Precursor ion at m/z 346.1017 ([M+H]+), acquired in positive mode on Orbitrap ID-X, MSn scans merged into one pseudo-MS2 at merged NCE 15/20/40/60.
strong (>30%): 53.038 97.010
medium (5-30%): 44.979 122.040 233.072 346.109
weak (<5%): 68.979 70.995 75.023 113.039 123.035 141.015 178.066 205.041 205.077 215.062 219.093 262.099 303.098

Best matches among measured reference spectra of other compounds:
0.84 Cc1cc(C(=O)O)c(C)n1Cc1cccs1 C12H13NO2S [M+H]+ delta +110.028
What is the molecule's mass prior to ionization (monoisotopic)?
345.0947
Write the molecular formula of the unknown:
C17H16FN3O2S
Molecular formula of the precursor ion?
C17H17FN3O2S+
Deduced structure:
c1(F)ccc(-n2cc(OCC)c(C(=O)NCc3cccs3)n2)cc1
